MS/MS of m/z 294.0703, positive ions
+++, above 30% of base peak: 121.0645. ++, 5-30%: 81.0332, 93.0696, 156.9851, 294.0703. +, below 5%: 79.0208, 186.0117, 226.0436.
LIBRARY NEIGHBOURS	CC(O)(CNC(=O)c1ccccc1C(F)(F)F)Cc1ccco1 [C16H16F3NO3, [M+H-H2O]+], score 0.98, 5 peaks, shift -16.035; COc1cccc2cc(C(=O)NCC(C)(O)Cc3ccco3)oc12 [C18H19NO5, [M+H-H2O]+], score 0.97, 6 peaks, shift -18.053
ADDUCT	[M+H-H2O]+
FORMULA	C15H15ClFNO3
SMILES	CC(O)(CNC(=O)c1c(F)cccc1Cl)Cc1ccco1
INSTRUMENT	Orbitrap ID-X
COLLISION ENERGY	NCE 20%
